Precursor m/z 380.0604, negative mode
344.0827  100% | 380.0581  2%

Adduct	[M+Cl]-
Formula	C14H20ClN3O3S
Fragments	344.0827 C14H19ClN3O3S-
Name	clopamide
Smiles	CC1CCCC(C)N1NC(=O)c1ccc(Cl)c(S(N)(=O)=O)c1
Instrument	Orbitrap ID-X
Collision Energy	NCE 20
